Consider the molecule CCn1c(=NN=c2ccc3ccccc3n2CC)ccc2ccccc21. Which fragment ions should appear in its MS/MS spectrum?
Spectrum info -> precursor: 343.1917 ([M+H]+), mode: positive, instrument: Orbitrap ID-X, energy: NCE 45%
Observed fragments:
[144.0682,31] [C9H8N2+] [169.0762,13] [C11H9N2+] [171.0918,100] [C11H11N2+] [199.1231,7] [257.1074,3] [270.1026,15] [C18H12N3+] [285.1137,4] [C18H13N4+] [286.1215,6] [C18H14N4+] [314.1526,18] [C20H18N4+]
